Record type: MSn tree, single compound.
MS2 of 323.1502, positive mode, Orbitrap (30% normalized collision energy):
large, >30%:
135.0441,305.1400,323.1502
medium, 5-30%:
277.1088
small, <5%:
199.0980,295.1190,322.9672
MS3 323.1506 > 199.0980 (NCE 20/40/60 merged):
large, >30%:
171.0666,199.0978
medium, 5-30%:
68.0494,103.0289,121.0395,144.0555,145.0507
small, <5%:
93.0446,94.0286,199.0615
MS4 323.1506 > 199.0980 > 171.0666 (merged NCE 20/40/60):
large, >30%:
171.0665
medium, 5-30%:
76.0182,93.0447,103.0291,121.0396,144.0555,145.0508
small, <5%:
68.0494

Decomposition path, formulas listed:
C18H19N4O2+ -(C7H8O2)-> C11H11N4+ -(C2H4)-> C9H7N4+
Which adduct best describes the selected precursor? [M+H]+
What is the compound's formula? C18H18N4O2
What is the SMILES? COc1ccccc1C(=O)Nc1cccn2nc(C3CCC3)nc12
Chemical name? N-{2-CYCLOBUTYL-[1,2,4]TRIAZOLO[1,5-A]PYRIDIN-8-YL}-2-METHOXYBENZAMIDE
